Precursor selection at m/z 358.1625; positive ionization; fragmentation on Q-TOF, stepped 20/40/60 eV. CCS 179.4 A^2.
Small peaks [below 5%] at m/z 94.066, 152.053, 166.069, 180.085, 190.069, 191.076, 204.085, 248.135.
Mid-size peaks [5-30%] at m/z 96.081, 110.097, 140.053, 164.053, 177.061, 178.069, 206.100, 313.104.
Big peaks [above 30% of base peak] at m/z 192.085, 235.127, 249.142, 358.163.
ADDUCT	[M+H]+
FORMULA	C16H27N3O2S2
NEUTRAL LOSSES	C2H7N (dimethylamine or ethylamine) to 313.104
SMILES	CN(C)S(=O)(=O)CCN1CCC(c2nc3c(s2)CCCC3)CC1
